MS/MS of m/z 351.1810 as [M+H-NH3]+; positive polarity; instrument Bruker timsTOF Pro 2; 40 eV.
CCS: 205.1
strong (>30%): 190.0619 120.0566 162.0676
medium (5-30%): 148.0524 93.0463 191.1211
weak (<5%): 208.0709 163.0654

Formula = C20H25N5O2
Smiles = Cc1oc(-c2cnn(C)c2)nc1C(=O)NCC(N)c1ccc(C(C)C)cc1
